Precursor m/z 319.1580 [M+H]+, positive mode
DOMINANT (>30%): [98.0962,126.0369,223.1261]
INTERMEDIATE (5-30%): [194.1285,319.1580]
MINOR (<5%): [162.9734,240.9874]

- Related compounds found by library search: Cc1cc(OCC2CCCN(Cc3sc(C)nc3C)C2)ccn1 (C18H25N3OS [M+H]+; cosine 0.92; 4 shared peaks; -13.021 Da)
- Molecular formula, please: C16H22N4OS
- Which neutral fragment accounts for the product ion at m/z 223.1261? C4H4N2O
- Best-matching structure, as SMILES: Cc1nc(C)c(CN2CCC(COc3cnccn3)CC2)s1
- Instrument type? Orbitrap ID-X
- Energy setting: NCE 15%
